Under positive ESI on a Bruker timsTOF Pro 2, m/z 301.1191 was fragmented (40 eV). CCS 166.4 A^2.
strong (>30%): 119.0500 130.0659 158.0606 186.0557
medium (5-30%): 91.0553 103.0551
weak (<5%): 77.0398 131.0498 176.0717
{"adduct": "[M+H]+", "formula": "C16H16N2O4", "smiles": "Cc1ccc(-c2ocnc2C(=O)N2CCC(C(=O)O)C2)cc1", "name": "1-[5-(4-methylphenyl)-1,3-oxazole-4-carbonyl]pyrrolidine-3-carboxylic acid"}
